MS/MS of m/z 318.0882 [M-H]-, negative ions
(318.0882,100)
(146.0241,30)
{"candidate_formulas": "C18H13N3O3 (-0.7 ppm), C9H15FN7O3P (-1.0 ppm), C10H17N5O5S (+1.4 ppm), C13H14ClN7O (+2.0 ppm), C8H19F2N5O2S2 (+2.0 ppm); 31 CHNOPSFCl formulas within 5 ppm", "formula": "C18H13N3O3", "fragments": "146.0241 C8H4NO2-", "smiles": "c1(C#N)ccccc1NC(=O)C(C)N1C(=O)c2ccccc2C1=O", "instrument": "Orbitrap ID-X", "collision_energy": "20% (normalized)"}
